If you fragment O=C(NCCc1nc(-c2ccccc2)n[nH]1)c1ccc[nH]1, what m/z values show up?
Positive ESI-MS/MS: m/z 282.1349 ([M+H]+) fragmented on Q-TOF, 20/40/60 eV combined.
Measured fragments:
strong (>30%): 172.0880 189.1144
medium (5-30%): 94.0296 104.0503 119.0615 160.0880 215.0936 282.1355
weak (<5%): 77.0388 92.0507
CCS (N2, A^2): 166.4
